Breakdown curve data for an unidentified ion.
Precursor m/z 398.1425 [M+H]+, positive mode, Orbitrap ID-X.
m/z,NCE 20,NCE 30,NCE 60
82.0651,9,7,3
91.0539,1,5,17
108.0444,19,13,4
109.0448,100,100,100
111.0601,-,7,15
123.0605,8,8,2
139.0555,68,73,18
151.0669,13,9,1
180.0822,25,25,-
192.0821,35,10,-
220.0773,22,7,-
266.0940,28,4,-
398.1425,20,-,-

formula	C20H17F2N5O2
smiles	c1(Cc2cccc(F)c2)noc(-c2nnn(CCOc3ccc(F)cc3)c2C)n1
